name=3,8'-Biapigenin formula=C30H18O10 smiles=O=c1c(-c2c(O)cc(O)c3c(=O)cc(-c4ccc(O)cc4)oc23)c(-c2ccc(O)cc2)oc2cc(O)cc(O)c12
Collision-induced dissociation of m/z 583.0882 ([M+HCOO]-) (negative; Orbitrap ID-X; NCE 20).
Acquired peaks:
- Abundant [30-100%]: 537.0804
- Less abundant [5-30%]: 429.1020 / 151.0037
- Low abundance [0-5%]: 443.0396 / 385.0711 / 293.0862
